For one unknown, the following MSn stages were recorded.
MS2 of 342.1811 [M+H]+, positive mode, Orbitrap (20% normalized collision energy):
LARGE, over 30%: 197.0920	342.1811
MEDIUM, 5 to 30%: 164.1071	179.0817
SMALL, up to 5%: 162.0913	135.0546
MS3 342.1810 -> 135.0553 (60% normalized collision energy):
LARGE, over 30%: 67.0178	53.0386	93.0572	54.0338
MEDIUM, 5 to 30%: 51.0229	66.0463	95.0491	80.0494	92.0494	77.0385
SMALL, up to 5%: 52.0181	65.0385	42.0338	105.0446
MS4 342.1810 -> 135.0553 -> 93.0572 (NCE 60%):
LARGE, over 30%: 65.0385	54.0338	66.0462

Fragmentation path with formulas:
C19H24N3O3+ -(C12H17NO2)-> C7H7N2O+ -(CNO)-> C6H7N+
Q: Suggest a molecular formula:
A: C19H23N3O3
Q: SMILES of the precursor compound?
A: COc1ccc2c(c1)CCCN2C(=O)c1n[nH]c2c1CC(C)OC2C
